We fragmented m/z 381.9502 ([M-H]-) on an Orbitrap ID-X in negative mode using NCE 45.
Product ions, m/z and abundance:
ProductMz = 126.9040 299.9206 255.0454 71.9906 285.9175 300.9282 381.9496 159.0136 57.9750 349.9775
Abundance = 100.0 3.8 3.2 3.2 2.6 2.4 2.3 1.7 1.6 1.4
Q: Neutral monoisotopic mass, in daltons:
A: 382.9589
Q: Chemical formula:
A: C13H10IN3OS
Q: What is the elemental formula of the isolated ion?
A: C13H9IN3OS-
Q: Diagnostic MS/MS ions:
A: 126.9040 = iodide
Q: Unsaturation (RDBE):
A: 10
Q: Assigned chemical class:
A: Organoheterocyclic compounds > Azoles > Thiazoles
Q: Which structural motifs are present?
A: lactam; benzene ring; thiazole
Q: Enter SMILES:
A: CC1=NN(c2nc(-c3ccc(I)cc3)cs2)C(=O)C1
